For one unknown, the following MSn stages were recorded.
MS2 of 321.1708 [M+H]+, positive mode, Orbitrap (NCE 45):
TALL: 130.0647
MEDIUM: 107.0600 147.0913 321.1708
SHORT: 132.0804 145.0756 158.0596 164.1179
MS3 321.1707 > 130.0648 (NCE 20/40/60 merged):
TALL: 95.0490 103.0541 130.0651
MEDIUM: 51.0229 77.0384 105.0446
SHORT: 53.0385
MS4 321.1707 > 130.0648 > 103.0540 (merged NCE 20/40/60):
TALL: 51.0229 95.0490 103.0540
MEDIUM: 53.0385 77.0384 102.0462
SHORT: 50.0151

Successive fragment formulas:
C19H21N4O+ -(C10H13N3O)-> C9H8N+ -(CHN)-> C8H7+
Neutral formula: C19H20N4O
Canonical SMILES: O=C(Cn1ccc2ccccc21)NC1CCN(c2ccccn2)C1
